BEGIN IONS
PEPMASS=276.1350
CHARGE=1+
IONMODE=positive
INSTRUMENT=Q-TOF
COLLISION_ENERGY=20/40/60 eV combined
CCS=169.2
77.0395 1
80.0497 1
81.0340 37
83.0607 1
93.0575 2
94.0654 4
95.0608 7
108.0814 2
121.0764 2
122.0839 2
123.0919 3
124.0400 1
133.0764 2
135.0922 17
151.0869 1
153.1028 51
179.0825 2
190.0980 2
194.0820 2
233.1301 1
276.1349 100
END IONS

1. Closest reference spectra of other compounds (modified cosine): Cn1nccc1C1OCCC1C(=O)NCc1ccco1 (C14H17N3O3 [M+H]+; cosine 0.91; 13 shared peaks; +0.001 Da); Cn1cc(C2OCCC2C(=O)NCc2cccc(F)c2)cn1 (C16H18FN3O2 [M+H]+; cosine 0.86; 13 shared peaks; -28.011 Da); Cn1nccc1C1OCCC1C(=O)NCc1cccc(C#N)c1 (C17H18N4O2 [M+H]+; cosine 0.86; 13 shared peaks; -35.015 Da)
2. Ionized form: [M+H]+
3. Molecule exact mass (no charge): 275.1270
4. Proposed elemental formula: C14H17N3O3
5. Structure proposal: Cn1cc(C2OCCC2C(=O)NCc2ccoc2)cn1
